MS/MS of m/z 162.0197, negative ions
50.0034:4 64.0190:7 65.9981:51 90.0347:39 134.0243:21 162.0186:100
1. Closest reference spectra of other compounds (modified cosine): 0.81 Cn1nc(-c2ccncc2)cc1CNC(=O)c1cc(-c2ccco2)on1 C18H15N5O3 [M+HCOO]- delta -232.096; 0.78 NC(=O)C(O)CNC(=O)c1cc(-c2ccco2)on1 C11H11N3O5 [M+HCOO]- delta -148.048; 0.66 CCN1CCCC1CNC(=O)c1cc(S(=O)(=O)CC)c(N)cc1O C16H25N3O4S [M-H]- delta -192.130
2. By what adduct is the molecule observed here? [M-H]-
3. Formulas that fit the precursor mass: C8H5NO3 (+0.2 ppm), C6H7F2NS (+1.5 ppm)
4. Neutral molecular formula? C8H5NO3
5. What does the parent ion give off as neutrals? CO (carbon monoxide) to 134.0243
6. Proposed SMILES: O=C1Nc2cc(O)ccc2C1=O
7. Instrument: Orbitrap ID-X, MSn scans merged into one pseudo-MS2
8. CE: NCE 20/40/45/60 merged
